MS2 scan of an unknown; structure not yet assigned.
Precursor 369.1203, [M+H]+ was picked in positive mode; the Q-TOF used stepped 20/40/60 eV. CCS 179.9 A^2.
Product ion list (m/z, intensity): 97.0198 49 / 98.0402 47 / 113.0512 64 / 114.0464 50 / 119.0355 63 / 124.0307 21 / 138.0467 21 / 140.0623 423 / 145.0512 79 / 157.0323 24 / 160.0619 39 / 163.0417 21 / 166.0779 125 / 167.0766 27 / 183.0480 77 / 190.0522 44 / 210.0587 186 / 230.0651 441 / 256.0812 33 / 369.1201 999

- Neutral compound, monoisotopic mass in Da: 368.1121
- Precursor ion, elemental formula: C14H13F4N8+
- Which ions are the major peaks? 230.0651 C8H7F3N5+, 210.0587 C8H6F2N5+, 166.0779 C8H9FN3+, 145.0512 C7H5N4+, 140.0623 C6H7FN3+, 119.0355 C5H3N4+, 114.0464 C4H5FN3+, 97.0198 C4H2FN2+
- Formula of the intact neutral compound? C14H12F4N8
- Please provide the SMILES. Fc1cnc(N2CCN(c3nc(C(F)(F)F)nc4[nH]cnc34)CC2)nc1
